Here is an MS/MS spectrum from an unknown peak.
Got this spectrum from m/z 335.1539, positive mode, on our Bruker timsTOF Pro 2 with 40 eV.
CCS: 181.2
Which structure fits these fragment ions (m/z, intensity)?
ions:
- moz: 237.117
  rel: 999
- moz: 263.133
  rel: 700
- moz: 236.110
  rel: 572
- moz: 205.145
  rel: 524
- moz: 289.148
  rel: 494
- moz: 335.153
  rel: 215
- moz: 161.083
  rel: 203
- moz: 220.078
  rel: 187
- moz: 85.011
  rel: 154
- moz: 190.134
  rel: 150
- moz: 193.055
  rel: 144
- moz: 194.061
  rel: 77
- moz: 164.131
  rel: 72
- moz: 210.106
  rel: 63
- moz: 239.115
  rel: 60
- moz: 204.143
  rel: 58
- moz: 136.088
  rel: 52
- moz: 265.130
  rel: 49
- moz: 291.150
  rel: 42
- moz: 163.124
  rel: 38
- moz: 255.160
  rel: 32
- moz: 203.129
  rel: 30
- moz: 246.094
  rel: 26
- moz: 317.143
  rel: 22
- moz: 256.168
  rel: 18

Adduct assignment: [M+H]+
Deduce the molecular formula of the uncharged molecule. C16H22N4O2S
Substructure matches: lactone, thioether, pyrimidine
Report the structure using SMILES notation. CCCCc1c(C)nc2nc(SC3CC(C)OC3=O)nn2c1C
